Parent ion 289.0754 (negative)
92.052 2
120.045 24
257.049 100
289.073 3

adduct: [M-H]-
candidate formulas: C15H15ClN2O2 (+1.6 ppm), C13H14N4O2S (-3.7 ppm), C9H20Cl2N2O4 (+9.2 ppm), C11H19N2O3PS (-9.4 ppm); 52 CHNOPSFCl formulas within 10 ppm
formula: C15H15ClN2O2
rdbe: 9
smiles: COCC(NC(=O)c1cccnc1)c1ccc(Cl)cc1
instrument: Bruker timsTOF Pro 2
collision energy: 20 eV
ccs: 169.6
